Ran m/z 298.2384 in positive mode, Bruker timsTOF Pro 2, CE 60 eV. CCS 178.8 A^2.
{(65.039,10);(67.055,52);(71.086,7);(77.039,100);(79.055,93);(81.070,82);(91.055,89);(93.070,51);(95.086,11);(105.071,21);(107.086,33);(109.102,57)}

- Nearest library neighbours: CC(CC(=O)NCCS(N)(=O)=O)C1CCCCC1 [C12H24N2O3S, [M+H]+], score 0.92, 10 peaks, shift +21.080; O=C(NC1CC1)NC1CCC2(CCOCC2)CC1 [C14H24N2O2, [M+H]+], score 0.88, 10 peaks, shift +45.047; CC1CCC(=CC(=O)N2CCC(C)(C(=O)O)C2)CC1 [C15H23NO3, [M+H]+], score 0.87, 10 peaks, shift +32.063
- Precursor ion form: [M+H]+
- What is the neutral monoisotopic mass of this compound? 297.2304
- State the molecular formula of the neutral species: C17H31NO3
- Name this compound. 2-ethyl-2-[({3-oxaspiro[5.5]undecan-9-yl}amino)methyl]butanoic acid
- Elucidated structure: CCC(CC)(CNC1CCC2(CCOCC2)CC1)C(=O)O
